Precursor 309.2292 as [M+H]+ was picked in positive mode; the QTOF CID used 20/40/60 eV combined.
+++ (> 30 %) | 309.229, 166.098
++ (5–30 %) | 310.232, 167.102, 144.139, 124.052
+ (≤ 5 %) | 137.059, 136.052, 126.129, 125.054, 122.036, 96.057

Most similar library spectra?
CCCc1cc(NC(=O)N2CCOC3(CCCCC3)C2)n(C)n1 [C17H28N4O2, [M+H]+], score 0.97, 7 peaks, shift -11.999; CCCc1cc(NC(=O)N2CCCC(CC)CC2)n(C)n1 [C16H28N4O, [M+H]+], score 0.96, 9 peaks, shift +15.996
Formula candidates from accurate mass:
C9H28N10S (0.0 ppm), C13H29FN4O3 (-1.4 ppm), C16H28N4O2 (+2.3 ppm), C13H32N4O2S (-8.7 ppm); 10 CHNOPSFCl formulas within 10 ppm
Which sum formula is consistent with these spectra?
C16H28N4O2
Deduce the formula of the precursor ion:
C16H29N4O2+
Label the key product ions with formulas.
166.098 C8H12N3O+, 144.139 C8H18NO+, 137.059 C8H9O2+, 126.129 C8H16N+, 124.052 C5H6N3O+
Which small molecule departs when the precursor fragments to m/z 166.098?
C8H17NO
Which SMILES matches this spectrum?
CCCc1cc(NC(=O)N2CC(C)(C)OC(C)(C)C2)n(C)n1
